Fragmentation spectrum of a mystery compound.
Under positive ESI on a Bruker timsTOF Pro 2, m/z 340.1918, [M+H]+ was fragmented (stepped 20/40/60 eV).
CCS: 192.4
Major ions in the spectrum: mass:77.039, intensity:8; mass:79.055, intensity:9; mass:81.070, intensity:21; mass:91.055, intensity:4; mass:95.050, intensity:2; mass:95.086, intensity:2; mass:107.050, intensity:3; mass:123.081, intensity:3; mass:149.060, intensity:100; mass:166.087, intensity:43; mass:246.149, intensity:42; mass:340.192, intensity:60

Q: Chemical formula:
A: C21H25NO3
Q: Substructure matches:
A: amide; benzene ring; furan
Q: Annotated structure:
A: O=C(NC1CCC(Oc2ccccc2)CC1)c1occ2c1CCCC2
